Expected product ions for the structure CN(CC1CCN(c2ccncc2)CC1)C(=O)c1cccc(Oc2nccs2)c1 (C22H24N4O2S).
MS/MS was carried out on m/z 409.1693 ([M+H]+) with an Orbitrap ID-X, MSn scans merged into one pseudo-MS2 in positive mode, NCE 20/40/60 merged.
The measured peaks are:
+++ (>30%): m/z 75.0228 [C6H3+] 79.0415 [C5H5N+] 104.0494 [C7H6N+] 107.0603 [C6H7N2+] 148.0214 [C8H6NS+] 175.1230 [C11H15N2+] 176.0165 [C9H6NOS+] 204.0113 [C10H6NO2S+]
++ (5-30%): m/z 51.0229 [C4H3+] 52.0307 [C4H4+] 57.9871 65.0385 [C5H5+] 77.0385 [C6H5+] 80.0494 [C5H6N+] 89.0385 [C7H5+] 98.0058 108.0682 [C6H8N2+] 116.0494 [C8H6N+] 121.0106 409.1689 [C22H25N4O2S+]
